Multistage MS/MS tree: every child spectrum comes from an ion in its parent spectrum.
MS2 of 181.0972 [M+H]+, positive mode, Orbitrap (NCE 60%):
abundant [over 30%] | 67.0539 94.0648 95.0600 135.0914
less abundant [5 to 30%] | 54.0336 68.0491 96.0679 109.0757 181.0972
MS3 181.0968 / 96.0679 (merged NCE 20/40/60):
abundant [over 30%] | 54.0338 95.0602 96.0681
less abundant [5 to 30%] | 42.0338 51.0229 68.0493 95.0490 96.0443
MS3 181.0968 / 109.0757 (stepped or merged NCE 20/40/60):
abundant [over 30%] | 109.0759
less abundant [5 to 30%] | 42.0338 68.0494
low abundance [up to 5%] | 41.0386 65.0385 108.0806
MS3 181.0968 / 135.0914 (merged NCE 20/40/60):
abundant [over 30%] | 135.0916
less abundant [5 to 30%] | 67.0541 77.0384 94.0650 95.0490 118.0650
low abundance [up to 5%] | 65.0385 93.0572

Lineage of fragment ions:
C9H13N2O2+, minus C4H5O2 gives C5H8N2+
C9H13N2O2+, minus C3H4O2 gives C6H9N2+
C9H13N2O2+, minus CH2O2 gives C8H11N2+
What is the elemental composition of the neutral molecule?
C9H12N2O2
Identify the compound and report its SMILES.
Cc1ncc2n1CCC(C(=O)O)C2
